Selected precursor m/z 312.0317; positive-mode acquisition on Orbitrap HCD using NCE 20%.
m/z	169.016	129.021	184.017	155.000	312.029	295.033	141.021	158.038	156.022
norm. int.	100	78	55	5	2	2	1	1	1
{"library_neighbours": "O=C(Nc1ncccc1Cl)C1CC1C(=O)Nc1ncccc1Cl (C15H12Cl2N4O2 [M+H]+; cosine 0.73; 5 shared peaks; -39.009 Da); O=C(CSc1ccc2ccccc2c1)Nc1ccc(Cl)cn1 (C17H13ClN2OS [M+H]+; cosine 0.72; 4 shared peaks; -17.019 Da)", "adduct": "[M+H]+", "formula": "C11H10ClN5O2S", "smiles": "Cc1n[nH]c(SCC(=O)Nc2ccc(Cl)cn2)nc1=O"}
